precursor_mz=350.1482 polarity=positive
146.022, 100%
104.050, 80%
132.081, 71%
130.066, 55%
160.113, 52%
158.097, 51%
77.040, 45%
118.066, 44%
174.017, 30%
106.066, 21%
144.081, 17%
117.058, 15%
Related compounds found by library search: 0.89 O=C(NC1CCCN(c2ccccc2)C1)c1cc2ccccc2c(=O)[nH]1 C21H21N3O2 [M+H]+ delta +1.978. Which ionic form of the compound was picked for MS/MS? [M+H]+. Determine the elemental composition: C18H18F3N3O. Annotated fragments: 174.017 C7H3F3NO+; 146.022 C6H3F3N+; 144.081 C10H10N+. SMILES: O=C(NC1CCCN(c2ccccc2)C1)c1ccncc1C(F)(F)F. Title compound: N-(1-phenylpiperidin-3-yl)-3-(trifluoromethyl)pyridine-4-carboxamide. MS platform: Bruker timsTOF Pro 2. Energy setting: 60 eV. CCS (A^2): 181.4.
